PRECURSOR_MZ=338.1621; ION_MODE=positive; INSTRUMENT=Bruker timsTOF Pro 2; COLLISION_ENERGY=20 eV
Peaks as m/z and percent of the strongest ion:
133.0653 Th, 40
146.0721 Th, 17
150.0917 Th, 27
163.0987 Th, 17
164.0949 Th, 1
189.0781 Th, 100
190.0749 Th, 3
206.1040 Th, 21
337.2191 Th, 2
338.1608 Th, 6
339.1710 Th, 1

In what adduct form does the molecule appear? [M+H]+
Which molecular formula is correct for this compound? C18H19N5O2
What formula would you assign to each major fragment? 189.0781 C9H9N4O+, 150.0917 C9H12NO+, 133.0653 C9H9O+
Can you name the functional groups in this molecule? alcohol, nitrile, urea, benzene ring, pyridine
Proposed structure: N#Cc1cccnc1NCCNC(=O)NC1c2ccccc2CC1O
